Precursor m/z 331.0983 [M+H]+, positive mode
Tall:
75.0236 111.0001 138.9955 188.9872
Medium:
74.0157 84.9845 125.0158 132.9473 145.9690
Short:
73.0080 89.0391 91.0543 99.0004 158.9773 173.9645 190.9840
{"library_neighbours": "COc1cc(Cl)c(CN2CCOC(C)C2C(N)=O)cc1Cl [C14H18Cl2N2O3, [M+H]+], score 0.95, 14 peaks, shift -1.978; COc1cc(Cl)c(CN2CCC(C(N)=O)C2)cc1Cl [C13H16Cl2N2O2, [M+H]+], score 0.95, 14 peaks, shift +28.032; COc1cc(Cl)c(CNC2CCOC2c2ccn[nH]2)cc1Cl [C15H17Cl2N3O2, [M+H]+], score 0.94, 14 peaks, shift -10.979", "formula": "C15H20Cl2N2O2", "fragments": "188.9872 C8H7Cl2O+, 158.9773 C7H5Cl2+, 145.9690 C6H4Cl2+, 138.9955 C7H4ClO+, 125.0158 C7H6Cl+, 111.0001 C6H4Cl+", "smiles": "COc1cc(Cl)c(CNC2CCN(C(C)=O)CC2)cc1Cl", "instrument": "Bruker timsTOF Pro 2", "collision_energy": "60 eV", "ccs": "176.8"}
